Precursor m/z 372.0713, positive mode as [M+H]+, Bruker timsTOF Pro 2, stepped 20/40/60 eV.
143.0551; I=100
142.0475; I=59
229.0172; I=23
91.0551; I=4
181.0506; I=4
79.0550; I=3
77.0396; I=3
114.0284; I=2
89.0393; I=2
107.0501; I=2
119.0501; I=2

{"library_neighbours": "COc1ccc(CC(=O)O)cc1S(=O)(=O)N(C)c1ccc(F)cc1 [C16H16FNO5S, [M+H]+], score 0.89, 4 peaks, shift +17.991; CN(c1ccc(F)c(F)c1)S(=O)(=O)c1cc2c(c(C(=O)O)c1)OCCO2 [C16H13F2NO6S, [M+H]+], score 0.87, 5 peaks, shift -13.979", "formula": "C16H15F2NO5S", "precursor_ion": "C16H16F2NO5S+", "fragments": "229.0172 C9H9O5S+, 142.0475 C7H6F2N+", "smiles": "O=S(=O)(c1cc(CC(=O)O)ccc1OC)N(C)c1ccc(F)c(F)c1"}
